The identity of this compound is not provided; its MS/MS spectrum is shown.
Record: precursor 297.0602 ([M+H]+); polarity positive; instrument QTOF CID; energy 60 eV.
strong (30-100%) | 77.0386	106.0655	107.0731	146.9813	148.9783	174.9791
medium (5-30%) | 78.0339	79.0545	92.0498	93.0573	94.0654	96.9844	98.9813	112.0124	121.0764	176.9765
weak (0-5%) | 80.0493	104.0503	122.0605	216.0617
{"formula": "C14H11ClF2N2O", "name": "2-chloro-4,5-difluoro-N-[(6-methylpyridin-3-yl)methyl]benzamide", "smiles": "c1c(F)c(F)cc(Cl)c1C(=O)NCc1ccc(C)nc1"}
